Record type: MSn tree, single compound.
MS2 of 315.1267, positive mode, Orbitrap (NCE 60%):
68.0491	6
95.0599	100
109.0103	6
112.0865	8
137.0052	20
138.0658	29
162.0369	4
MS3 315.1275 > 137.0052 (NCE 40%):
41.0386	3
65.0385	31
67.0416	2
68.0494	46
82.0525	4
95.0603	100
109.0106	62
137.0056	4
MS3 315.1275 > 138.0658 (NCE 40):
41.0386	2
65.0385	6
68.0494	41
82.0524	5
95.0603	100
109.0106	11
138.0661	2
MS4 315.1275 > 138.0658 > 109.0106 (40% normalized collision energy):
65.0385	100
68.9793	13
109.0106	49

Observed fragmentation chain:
C16H19N4OS+ -(C9H14N4)-> C7H5OS+
C16H19N4OS+ -(C10H11NS)-> C6H8N3O+
Ion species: [M+H]+
Which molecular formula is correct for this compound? C16H18N4OS
Structure, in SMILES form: O=C(CC(c1ccsc1)n1cccc1)NCCc1cnc[nH]1
